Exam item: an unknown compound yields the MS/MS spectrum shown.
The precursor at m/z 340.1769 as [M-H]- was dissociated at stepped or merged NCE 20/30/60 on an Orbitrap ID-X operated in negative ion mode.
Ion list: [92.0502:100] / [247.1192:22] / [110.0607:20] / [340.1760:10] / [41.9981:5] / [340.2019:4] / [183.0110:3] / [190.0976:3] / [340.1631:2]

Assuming [M-H]-, what neutral mass results? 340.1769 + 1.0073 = 341.1842 Da.
17 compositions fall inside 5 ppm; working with C18H23N5O2 (-2.9 ppm; RDBE 10).
How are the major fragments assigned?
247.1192 C12H15N4O2-, loss of C6H7N
110.0607 C6H8NO-, loss of C12H14N4O
92.0502 C6H6N-, loss of C12H16N4O2
41.9981 CNO-, loss of C17H22N4O; cyanate
Rough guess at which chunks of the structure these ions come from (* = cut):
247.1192 *C(=O)N1CCCC(C(=O)N(C)c2cnn(C)c2)C1
92.0502 *Nc1ccccc1
Answer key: N3-methyl-N3-(1-methyl-1H-pyrazol-4-yl)-N1-phenylpiperidine-1,3-dicarboxamide (C18H23N5O2); SMILES CN(C(=O)C1CCCN(C(=O)Nc2ccccc2)C1)c1cnn(C)c1
